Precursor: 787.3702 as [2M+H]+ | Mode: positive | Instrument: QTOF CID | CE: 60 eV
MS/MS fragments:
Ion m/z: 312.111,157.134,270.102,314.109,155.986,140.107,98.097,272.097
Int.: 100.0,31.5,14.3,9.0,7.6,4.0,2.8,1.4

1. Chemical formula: C20H28ClN3O3
2. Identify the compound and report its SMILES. CC(=O)N1CCC(CNC(=O)c2cnc(OC3CCCCC3)c(Cl)c2)CC1
3. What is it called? N-[(1-acetylpiperidin-4-yl)methyl]-5-chloro-6-(cyclohexyloxy)pyridine-3-carboxamide
